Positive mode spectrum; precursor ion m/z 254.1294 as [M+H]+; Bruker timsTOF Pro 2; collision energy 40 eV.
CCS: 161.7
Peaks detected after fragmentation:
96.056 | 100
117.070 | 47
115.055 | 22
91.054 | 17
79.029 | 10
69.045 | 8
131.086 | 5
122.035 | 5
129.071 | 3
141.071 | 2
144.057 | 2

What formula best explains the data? C15H15N3O. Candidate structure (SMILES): C=CC(CC(=O)Nc1cnccn1)c1ccccc1.
